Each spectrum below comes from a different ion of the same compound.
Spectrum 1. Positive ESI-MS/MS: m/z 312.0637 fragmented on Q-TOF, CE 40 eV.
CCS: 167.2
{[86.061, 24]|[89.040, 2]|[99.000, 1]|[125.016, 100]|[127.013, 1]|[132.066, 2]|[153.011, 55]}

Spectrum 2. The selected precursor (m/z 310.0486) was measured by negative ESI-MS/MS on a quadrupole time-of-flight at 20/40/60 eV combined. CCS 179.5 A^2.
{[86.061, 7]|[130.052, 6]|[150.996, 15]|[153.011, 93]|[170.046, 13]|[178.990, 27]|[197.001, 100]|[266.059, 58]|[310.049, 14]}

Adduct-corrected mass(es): 311.0564 from 312.0637 as [M+H]+, 311.0559 from 310.0486 as [M-H]-.
Formula	C14H14ClNO5
Fragments	from the [M-H]- precursor, 266.059 C13H13ClNO3-; 178.990 C9H4ClO2-; 170.046 C7H8NO4-; 153.011 C8H6ClO-; 150.996 C8H4ClO-
Smiles	O=C(O)C1COCCN1C(=O)C1Cc2cc(Cl)ccc2O1
